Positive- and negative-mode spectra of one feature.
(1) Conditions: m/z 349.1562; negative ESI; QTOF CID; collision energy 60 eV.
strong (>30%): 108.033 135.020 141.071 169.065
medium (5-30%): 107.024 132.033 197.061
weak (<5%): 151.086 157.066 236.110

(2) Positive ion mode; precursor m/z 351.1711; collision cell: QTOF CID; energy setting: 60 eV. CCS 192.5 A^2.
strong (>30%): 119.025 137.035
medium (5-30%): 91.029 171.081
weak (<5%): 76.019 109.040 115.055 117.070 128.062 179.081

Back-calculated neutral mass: 350.1635 from 349.1562 as [M-H]-; 350.1638 from 351.1711 as [M+H]+.
- Formula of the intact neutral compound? C21H22N2O3
- Peak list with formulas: from the [M+H]+ precursor, 171.081 C12H11O+; 137.035 C6H5N2O2+; 119.025 C6H3N2O+; 117.070 C9H9+; 91.029 C5H3N2+
- Structure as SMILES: CCCn1cc(NC(=O)Cc2coc3cc4c(cc23)CCC4)ccc1=O
